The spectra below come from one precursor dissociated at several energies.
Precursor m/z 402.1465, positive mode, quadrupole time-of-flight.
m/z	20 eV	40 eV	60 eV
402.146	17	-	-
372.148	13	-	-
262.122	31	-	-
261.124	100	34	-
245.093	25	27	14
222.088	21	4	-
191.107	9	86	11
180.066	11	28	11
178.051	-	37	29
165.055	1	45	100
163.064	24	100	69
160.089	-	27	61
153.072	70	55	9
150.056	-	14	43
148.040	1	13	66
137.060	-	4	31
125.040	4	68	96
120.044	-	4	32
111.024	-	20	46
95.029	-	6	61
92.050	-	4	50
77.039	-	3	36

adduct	[M+H]+
fragments	222.088 C10H12N3O3+, 153.072 C9H10FO+, 148.040 C8H6NO2+, 137.060 C8H9O2+, 125.040 C7H6FO+, 111.024 C6H4FO+, 95.029 C6H4F+, 77.039 C6H5+
formula	C20H20FN3O5
name	N-[4-(3,4-dimethoxyphenyl)-1,2,5-oxadiazol-3-yl]-2-(4-fluorophenoxy)butanamide
smiles	CCC(Oc1ccc(F)cc1)C(=O)Nc1nonc1-c1ccc(OC)c(OC)c1
